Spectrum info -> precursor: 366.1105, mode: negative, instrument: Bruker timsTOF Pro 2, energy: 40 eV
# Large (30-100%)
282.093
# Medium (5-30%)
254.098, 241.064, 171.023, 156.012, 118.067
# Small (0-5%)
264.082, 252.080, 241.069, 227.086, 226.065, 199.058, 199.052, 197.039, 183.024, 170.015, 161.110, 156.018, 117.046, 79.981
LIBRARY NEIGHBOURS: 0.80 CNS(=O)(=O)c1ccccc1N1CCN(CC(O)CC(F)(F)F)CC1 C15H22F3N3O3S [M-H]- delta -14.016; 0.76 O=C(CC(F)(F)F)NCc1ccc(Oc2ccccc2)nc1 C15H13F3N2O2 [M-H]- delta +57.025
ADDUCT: [M-H]-
CANDIDATE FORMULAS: C14H20F3N3O3S (+0.1 ppm), C12H23ClN5O4P (+0.4 ppm), C12H14F5N7O (-0.6 ppm), C16H27ClFNOS2 (-7.9 ppm), C10H24F2N3O5PS (+9.6 ppm); 103 CHNOPSFCl formulas within 10 ppm
FORMULA: C14H20F3N3O3S
GROUPS: alcohol; tertiary amine; aniline nitrogen; sulfonamide; benzene ring; piperazine; trifluoromethyl
SMILES: NS(=O)(=O)c1ccccc1N1CCN(CC(O)CC(F)(F)F)CC1
